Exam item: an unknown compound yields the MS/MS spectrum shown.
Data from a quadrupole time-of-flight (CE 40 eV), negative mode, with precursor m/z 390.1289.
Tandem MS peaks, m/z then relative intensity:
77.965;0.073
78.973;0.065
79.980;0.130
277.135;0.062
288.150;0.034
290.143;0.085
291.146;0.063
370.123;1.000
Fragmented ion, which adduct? [M-H]-
Write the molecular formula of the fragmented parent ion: C19H21FN3O3S-
Determine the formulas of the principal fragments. 370.123 C19H20N3O3S-; 290.143 C19H18N2O-; 79.980 H2NO2S-
In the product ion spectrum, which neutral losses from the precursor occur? FH (hydrogen fluoride) to 370.123
Proposed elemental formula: C19H22FN3O3S
double_bond_equivalents: 10
Q: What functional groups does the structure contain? amide, sulfonamide, benzene ring, aryl fluoride
Translate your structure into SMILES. Cc1[nH]c(C(=O)N2CC3(CCCC3)c3cccc(F)c32)c(C)c1S(N)(=O)=O
